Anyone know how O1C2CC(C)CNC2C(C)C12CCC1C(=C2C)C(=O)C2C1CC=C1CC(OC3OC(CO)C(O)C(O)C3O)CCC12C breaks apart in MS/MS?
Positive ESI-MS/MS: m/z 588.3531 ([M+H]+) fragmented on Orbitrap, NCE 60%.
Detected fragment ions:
67.054; 89 <C5H7+>
69.033; 14 <C4H5O+>
79.054; 17 <C6H7+>
81.070; 37 <C6H9+>
84.081; 64 <C5H10N+>
85.028; 20 <C4H5O2+>
85.065; 32 <C5H9O+>
91.054; 12 <C7H7+>
93.070; 20 <C7H9+>
96.081; 15 <C6H10N+>
105.070; 21 <C8H9+>
107.085; 24 <C8H11+>
109.101; 79 <C8H13+>
112.076; 15 <C6H10NO+>
114.091; 100 <C6H12NO+>
119.086; 14 <C9H11+>
121.101; 36 <C9H13+>
131.085; 13 <C10H11+>
145.101; 21 <C11H13+>
149.096; 41 <C10H13O+>
